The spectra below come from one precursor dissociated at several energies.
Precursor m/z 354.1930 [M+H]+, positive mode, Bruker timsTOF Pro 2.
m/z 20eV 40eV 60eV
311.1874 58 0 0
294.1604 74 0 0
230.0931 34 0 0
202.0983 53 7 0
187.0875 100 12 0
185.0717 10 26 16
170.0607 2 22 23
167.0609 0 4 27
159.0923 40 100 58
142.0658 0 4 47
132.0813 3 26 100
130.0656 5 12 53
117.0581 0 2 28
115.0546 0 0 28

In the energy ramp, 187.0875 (C11H11N2O+) starts as the base peak and 132.0813 (C9H10N+) ends as it.
Question: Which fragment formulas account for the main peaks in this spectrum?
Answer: 311.1874 C18H23N4O+, 294.1604 C18H20N3O+, 230.0931 C12H12N3O2+, 202.0983 C11H12N3O+, 187.0875 C11H11N2O+, 185.0717 C11H9N2O+, 170.0607 C11H8NO+, 167.0609 C11H7N2+
Question: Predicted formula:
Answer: C19H23N5O2
Question: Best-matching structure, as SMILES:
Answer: N#CCC1CCN(C(=O)C(Cc2c[nH]c3ccccc23)NC(N)=O)CC1
Question: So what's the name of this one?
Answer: {1-[4-(cyanomethyl)piperidin-1-yl]-3-(1H-indol-3-yl)-1-oxopropan-2-yl}urea
